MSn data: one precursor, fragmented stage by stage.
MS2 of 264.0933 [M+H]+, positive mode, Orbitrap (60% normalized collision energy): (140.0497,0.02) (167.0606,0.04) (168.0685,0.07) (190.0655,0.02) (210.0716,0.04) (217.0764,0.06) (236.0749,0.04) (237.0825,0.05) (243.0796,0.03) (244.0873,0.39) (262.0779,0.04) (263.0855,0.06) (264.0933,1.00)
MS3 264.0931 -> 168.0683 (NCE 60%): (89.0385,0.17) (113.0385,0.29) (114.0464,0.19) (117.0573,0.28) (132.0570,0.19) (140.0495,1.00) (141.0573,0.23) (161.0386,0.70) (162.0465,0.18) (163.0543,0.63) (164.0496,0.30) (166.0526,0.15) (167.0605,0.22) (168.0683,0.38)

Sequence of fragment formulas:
C16H11FN3+ -(C5H3FN)-> C11H8N2+
- So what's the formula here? C16H10FN3
- What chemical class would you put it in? Organoheterocyclic compounds > Indoles and derivatives > Pyridoindoles
- Top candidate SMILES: c1(-c2ccc(F)nc2)ccc2c(c1)[nH]c1ccncc12
